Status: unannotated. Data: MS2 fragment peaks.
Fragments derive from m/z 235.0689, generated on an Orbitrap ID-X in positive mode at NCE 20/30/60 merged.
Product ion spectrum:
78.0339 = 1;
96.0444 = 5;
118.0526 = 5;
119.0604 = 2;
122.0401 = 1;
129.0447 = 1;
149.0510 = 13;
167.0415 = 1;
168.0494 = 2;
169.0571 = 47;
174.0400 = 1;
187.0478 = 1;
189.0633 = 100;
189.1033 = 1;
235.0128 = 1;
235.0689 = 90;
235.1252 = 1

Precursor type [M+H]+; M(neutral) = 235.0689 - 1.0073 = 234.0616 Da.
Against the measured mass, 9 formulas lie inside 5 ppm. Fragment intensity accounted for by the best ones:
C9H9F3N2O2 0.0 ppm, 91%
C7H6N8O2 +1.1 ppm, 63%
C10H13F2O2P -2.1 ppm, 91%
C12H8F2N2O +4.9 ppm, 43%
Candidates C9H9F3N2O2 and C10H13F2O2P explain the spectrum equally; C9H9F3N2O2 is correct (0.0 ppm, RDBE 5).
What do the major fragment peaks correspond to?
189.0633 C8H8F3N2+, loss of formic acid (or H2O + CO) (CH2O2)
169.0571 C8H7F2N2+, loss of CH3FO2
149.0510 C8H6FN2+, loss of CH4F2O2
118.0526 C7H6N2+, loss of C2H4F3O2
Substructure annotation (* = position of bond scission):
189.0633 *C1CCCn2cc(C(F)(F)F)nc21
118.0526 *c1cn2c(n1)C(*)CCC2
Structure: O=C(O)C1CCCn2cc(C(F)(F)F)nc21 (C9H9F3N2O2).
